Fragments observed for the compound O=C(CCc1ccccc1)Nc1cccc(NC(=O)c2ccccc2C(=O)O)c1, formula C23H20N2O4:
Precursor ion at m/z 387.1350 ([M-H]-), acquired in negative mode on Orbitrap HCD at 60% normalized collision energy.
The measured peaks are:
Product m/z | 41.9980 | 90.0343 | 120.0448 | 133.0400 | 211.0867 | 265.0972
height | 17 | 15 | 27 | 50 | 100 | 17
annotation | CNO- | C6H4N- | C7H6NO- | C7H5N2O- | C13H11N2O- | C16H13N2O2-
